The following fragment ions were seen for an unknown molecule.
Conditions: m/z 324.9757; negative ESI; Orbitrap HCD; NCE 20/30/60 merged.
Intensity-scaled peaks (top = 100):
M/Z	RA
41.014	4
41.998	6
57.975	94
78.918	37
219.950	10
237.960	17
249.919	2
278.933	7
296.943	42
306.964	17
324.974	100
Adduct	[M-H]-
Formula	C11H11BrN4OS
Smiles	CCSc1nc(=O)c(-c2cc(Br)ccc2N)n[nH]1
